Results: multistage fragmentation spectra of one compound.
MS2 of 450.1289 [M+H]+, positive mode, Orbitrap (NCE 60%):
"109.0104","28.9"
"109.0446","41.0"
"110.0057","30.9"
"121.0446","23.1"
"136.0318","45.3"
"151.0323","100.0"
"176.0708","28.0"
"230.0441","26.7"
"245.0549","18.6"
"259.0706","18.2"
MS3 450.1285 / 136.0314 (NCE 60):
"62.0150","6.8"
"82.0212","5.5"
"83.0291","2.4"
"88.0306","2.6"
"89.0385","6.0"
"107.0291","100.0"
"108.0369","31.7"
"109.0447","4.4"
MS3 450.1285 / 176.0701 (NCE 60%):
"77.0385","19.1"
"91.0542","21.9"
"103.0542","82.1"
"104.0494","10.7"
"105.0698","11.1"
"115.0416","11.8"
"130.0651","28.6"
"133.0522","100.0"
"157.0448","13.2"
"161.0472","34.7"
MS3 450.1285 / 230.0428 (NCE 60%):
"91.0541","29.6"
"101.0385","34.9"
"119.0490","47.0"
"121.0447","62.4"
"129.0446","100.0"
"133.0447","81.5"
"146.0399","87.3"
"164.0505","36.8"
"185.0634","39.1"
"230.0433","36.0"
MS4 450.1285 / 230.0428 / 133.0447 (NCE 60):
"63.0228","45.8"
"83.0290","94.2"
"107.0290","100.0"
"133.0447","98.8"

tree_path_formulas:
C24H21FN3O3S+, minus C14H11FN2OS gives C10H10NO2+
C24H21FN3O3S+, minus C11H12N2O3 gives C13H9FNS+, minus C4H3NS gives C9H6F+
Elemental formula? C24H20FN3O3S. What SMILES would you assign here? O=C1NCCc2c(OCC(=O)N3N=C(c4cccs4)CC3c3ccc(F)cc3)cccc21.
